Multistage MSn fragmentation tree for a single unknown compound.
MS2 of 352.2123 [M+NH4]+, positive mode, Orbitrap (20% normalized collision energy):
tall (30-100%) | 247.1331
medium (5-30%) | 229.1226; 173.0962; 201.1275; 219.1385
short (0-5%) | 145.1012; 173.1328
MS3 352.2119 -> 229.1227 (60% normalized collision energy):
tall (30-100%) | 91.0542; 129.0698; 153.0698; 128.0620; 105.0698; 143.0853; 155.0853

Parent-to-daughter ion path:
C19H30NO5+ -(C4H13NO3)-> C15H17O2+
Formula	C19H26O5
Class	Lipids and lipid-like molecules > Prenol lipids > Terpene lactones
Np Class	Terpenoids; Sesquiterpenoids; Pseudoguaiane sesquiterpenoids
Name	Arnicolide C
Smiles	CC(C)C(=O)OC1C2C(CC(C)C3C=CC(=O)C31C)OC(=O)C2C
Main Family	Asteraceae
